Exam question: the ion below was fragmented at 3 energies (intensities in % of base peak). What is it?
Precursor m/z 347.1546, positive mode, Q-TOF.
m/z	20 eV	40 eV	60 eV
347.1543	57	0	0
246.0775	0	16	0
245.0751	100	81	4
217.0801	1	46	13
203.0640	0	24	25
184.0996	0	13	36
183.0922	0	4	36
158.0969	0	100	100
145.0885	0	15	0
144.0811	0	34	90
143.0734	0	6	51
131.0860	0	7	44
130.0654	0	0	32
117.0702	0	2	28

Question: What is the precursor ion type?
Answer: [M+H]+
Question: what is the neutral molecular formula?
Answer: C17H22N4O2S
Question: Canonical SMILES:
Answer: c1cc(C)cc(C)c1-n1ccnc1SCC(=O)NCC(=O)NCC
Question: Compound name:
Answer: 2-(2-{[1-(2,4-dimethylphenyl)-1H-imidazol-2-yl]sulfanyl}acetamido)-N-ethylacetamide
